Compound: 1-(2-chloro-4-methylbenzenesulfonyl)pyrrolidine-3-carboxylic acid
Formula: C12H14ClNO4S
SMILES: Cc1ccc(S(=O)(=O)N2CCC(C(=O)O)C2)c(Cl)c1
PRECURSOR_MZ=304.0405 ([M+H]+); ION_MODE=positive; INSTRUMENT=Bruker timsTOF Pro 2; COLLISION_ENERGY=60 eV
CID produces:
77.040:7[C6H5+] 89.040:72[C7H5+] 90.047:28[C7H6+] 99.001:48 113.016:5[C6H6Cl+] 125.016:100[C7H6Cl+] 141.071:7 142.078:6
